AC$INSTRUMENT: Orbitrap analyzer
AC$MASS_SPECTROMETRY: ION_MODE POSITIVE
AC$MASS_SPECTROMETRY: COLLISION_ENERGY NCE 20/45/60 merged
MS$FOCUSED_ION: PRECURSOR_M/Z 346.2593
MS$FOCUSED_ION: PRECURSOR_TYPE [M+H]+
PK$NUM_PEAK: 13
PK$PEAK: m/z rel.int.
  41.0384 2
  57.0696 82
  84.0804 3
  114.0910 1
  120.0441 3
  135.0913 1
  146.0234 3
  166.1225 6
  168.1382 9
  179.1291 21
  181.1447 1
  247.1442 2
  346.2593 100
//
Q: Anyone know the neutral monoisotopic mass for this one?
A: 345.2529
Q: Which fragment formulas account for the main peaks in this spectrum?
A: 179.1291 C9H15N4+; 168.1382 C10H18NO+; 166.1225 C10H16NO+; 84.0804 C5H10N+; 57.0696 C4H9+
Q: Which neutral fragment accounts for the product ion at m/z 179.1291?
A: C10H17NO
Q: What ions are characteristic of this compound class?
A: 84.0804 = tetrahydropyridinium (piperidine type); 57.0696 = butyl cation
Q: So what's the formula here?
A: C19H31N5O
Q: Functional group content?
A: amide, aniline nitrogen, piperidine, pyrimidine
Q: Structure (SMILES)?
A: C1(N(c2cc(N(C)C)ncn2)C2CC2)CCN(C(=O)C(C)(C)C)CC1
